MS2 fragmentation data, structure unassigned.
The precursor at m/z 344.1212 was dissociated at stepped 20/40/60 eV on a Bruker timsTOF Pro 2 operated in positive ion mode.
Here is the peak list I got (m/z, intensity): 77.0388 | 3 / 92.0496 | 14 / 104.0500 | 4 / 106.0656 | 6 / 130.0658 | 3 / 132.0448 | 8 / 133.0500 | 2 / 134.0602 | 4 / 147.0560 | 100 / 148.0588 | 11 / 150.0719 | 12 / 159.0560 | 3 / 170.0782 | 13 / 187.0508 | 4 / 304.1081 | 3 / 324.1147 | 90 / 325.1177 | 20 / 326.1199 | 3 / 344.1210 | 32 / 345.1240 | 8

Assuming [M+H]+, what neutral mass results? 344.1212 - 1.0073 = 343.1139 Da.
Taking C18H15F2N3O2 from the 72 candidates at 10 ppm (+2.0 ppm error, RDBE 12).
How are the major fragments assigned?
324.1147 C18H15FN3O2+, loss of hydrogen fluoride (FH)
170.0782 C9H10F2N+, loss of C9H6N2O2
132.0448 C8H6NO+, loss of C10H10F2N2O
106.0656 C7H8N+, loss of C11H8F2N2O2
92.0496 C6H6N+, loss of C12H10F2N2O2
Which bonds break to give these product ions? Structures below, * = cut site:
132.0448 *CC(=O)Nc1cccc(*)c1
92.0496 *Nc1cccc(*)c1
This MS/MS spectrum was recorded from CC(F)(F)c1cccc(NC(=O)Cn2ncc(=O)c3ccccc32)c1, which has the formula C18H15F2N3O2.
